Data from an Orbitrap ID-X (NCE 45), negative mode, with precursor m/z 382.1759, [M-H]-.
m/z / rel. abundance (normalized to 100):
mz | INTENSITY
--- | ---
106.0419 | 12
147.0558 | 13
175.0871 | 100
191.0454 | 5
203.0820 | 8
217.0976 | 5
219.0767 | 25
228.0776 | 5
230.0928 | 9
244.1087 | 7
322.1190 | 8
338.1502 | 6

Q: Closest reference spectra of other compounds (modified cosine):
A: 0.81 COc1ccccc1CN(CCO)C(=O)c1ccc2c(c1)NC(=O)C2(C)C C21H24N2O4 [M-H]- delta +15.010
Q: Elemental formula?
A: C21H25N3O4
Q: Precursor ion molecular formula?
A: C21H24N3O4-
Q: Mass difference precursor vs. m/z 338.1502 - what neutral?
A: C2H4O
Q: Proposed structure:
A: COc1ccccc1CN(CCO)C(=O)c1ccc2c(c1)NC(=O)C(C)N2C
